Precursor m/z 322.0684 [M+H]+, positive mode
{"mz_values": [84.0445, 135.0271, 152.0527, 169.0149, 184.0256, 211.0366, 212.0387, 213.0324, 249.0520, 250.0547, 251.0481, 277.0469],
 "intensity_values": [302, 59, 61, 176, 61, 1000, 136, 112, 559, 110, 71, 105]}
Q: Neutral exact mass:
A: 321.0606
Q: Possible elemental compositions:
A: C14H15N3O2S2 (+1.7 ppm), C11H19ClF3NS2 (+3.6 ppm), C14H7F4N5 (-8.2 ppm); 73 CHNOPSFCl formulas within 10 ppm
Q: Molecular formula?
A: C14H15N3O2S2
Q: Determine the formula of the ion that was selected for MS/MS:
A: C14H16N3O2S2+
Q: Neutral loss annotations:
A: CH3NO (formamide (or NH3 + CO)) to 277.0469
Q: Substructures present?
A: amide; lactam; thiophene; thiazole
Q: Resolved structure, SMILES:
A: O=C(Nc1nc(-c2ccc(C)s2)c(C)s1)C1CCC(=O)N1
Q: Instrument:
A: Bruker timsTOF Pro 2
Q: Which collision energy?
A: 40 eV
Q: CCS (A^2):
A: 178.5
